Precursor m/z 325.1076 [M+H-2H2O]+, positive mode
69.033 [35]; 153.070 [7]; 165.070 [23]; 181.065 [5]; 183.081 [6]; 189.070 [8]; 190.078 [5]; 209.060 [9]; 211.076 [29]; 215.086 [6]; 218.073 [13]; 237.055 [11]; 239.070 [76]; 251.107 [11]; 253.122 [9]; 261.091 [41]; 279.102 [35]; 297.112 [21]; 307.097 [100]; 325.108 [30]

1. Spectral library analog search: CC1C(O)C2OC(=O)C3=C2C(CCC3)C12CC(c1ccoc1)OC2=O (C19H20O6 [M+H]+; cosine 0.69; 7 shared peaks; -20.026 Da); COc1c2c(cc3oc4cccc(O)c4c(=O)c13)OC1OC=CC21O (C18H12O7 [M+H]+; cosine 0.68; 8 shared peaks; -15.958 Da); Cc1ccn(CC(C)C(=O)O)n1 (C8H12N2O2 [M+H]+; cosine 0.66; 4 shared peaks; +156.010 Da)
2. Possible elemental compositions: C10H14F2N10O3 (-1.1 ppm), C19H20O7 (+1.5 ppm), C14H27Cl2FN2OS (+2.6 ppm), C14H21ClN4O5 (+3.9 ppm), C9H18F6N4O4 (-4.9 ppm); 51 CHNOPSFCl formulas within 5 ppm
3. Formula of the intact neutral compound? C19H20O7
4. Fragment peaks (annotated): 307.097 C19H15O4+, 239.070 C15H11O3+, 69.033 C4H5O+
5. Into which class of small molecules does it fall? Benzenoids > Tetralins
6. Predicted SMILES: CC1CC(=O)C2C(O)(C1)CC(O)C13OC21C(=O)c1cccc(O)c1C3O
7. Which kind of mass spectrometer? Orbitrap ID-X, MSn scans merged into one pseudo-MS2
8. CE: merged NCE 20/30/40/60
